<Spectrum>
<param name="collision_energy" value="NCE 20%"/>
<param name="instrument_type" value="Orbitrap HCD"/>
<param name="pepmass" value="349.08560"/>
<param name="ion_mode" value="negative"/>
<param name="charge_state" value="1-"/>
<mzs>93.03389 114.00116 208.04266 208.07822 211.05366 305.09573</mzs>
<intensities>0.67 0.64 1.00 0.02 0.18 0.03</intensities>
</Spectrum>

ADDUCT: [M-H]-
FORMULA: C16H18N2O5S
SMILES: C1(C(=O)O)N2C(=O)C(NC(=O)COc3ccccc3)C2SC1(C)C
NAME: penicillin v
